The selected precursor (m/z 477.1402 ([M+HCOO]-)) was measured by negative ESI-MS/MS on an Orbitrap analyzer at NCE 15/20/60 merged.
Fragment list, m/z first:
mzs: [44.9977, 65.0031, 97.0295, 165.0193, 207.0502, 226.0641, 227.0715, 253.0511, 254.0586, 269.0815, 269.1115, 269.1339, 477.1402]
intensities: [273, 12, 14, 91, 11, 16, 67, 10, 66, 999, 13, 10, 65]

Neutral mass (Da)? 432.1420
Elemental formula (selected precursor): C23H25O11-
Fragment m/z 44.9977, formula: CHO2-
Seeing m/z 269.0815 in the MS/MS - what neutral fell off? C7H12O7
Molecular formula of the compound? C22H24O9
Molecular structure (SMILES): COc1cc(OC2OC(CO)C(O)C(O)C2O)cc2c1C(=O)CC(c1ccccc1)O2
Name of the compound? 5-MethoxyPinocembroside
